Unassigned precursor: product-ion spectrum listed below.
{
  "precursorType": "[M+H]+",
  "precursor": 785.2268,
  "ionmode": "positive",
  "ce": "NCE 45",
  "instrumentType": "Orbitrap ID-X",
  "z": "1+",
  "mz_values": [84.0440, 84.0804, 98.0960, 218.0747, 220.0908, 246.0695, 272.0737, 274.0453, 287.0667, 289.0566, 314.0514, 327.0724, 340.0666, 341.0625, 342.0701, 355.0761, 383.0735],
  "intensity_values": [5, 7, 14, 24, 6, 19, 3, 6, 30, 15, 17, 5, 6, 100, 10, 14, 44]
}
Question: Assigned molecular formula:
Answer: C38H37ClN8O7S
Question: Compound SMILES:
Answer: Cc1sc2c(c1C)C(c1ccc(Cl)cc1)=NC(CC(=O)NCCCCNC(=O)COc1cccc3c1C(=O)N(C1CCC(=O)NC1=O)C3=O)c1nnc(C)n1-2
Question: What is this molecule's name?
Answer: dBET1
